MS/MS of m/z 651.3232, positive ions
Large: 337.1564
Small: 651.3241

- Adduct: [2M+Na]+
- what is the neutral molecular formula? C15H26N2O3S
- Instrument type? Bruker timsTOF Pro 2
- CE: 20 eV
- Collision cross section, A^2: 253.7
